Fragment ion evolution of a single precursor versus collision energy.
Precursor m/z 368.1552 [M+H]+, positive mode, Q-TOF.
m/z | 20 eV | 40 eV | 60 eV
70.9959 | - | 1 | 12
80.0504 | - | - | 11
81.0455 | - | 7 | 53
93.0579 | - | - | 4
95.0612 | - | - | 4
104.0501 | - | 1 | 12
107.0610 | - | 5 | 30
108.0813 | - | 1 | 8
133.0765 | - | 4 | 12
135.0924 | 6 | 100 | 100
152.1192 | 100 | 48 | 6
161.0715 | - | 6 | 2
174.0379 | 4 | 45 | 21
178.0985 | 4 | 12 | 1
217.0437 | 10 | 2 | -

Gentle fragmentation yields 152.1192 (C8H14N3+) as the main ion, while stronger fragmentation makes 135.0924 (C8H11N2+) the main ion.
{"fragments": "178.0985 C9H12N3O+, 174.0379 C10H8NS+, 152.1192 C8H14N3+, 135.0924 C8H11N2+, 133.0765 C8H9N2+, 107.0610 C6H7N2+, 104.0501 C7H6N+, 81.0455 C4H5N2+", "formula": "C19H21N5OS", "smiles": "O=C(NCc1csc(-c2ccccc2)n1)N1CCCCC1c1cc[nH]n1"}
